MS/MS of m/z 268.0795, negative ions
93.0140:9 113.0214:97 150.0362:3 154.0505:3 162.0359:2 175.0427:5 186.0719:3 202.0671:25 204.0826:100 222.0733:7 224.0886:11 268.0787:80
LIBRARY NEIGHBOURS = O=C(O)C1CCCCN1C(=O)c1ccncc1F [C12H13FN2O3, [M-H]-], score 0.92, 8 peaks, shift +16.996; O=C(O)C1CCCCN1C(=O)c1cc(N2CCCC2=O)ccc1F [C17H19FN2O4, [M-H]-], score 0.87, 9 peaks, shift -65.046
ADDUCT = [M-H]-
NEUTRAL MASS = 269.0863
FORMULA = C13H13F2NO3
FRAGMENTS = 204.0826 C12H11FNO-, 202.0671 C12H9FNO-, 113.0214 C6H3F2-
GROUPS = carboxylic acid; amide; benzene ring; piperidine; aryl fluoride
SMILES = C1CCC(C(=O)O)N(C(=O)c2cc(F)ccc2F)C1
INSTRUMENT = Bruker timsTOF Pro 2
COLLISION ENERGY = 20 eV
CCS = 158.1
